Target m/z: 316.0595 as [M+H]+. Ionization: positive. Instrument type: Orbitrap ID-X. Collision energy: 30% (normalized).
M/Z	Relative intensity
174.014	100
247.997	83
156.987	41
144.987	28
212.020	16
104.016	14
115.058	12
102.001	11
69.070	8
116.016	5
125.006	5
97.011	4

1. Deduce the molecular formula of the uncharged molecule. C14H18ClNOS2
2. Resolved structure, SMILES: O=C(CSC1CCCC1)N1CCc2sc(Cl)cc2C1
